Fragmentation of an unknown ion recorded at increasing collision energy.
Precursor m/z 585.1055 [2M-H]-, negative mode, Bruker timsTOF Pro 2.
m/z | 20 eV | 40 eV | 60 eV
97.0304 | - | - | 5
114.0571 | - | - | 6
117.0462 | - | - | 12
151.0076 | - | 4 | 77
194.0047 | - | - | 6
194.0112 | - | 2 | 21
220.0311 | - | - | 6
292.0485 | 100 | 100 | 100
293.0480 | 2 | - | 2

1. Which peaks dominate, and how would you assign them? 194.0112 C8H5ClN3O-, 151.0076 C7H4ClN2-, 117.0462 C7H5N2-
2. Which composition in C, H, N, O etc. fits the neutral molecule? C13H12ClN3O3
3. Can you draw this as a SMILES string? O=C(NC1CC(C(=O)O)C1)c1cnn2cccc(Cl)c12
4. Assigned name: (1r,3r)-3-{4-chloropyrazolo[1,5-a]pyridine-3-amido}cyclobutane-1-carboxylic acid
